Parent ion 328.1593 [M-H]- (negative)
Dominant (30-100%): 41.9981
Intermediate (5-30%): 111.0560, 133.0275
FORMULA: C14H21F2N5O2
GROUPS: lactam, urea, piperazine, pyrazole
SMILES: n1cc(NC(=O)N2CCNC(=O)C2C)c(C(F)F)n1CC(C)C
INSTRUMENT: Orbitrap ID-X
COLLISION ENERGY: NCE 60%
